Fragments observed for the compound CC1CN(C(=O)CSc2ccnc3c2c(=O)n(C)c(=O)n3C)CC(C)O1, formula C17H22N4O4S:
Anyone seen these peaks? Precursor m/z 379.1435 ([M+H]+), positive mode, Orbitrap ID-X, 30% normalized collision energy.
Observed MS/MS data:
379.1439 / 0.13
264.0440 / 0.11
236.0492 / 0.49
222.0334 / 1.00
116.1069 / 0.15
